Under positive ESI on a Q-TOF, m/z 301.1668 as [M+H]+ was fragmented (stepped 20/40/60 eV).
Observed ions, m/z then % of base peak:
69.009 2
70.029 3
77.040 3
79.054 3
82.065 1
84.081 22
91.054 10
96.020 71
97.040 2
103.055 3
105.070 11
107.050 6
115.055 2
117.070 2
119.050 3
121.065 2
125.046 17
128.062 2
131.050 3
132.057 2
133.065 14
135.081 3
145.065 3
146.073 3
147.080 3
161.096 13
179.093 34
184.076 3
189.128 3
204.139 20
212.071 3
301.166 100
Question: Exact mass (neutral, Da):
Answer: 300.1586
Question: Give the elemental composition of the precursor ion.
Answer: C16H21N4O2+
Question: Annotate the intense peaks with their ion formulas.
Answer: 204.139 C13H18NO+, 179.093 C8H11N4O+, 125.046 C4H5N4O+, 96.020 C3H2N3O+, 84.081 C5H10N+
Question: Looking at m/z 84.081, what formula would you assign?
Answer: C5H10N+
Question: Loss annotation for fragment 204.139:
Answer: C3H3N3O
Question: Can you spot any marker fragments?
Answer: 91.054 = benzyl/tropylium, 84.081 = tetrahydropyridinium (piperidine type)
Question: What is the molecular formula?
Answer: C16H20N4O2
Question: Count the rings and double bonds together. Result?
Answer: 9
Question: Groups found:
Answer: amide; benzene ring; piperidine
Question: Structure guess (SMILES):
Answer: O(CC)c1ccccc1C1CCN(C(=O)c2c[nH]nn2)CC1
Question: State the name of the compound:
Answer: 4-(2-ethoxyphenyl)-1-(1H-1,2,3-triazole-4-carbonyl)piperidine
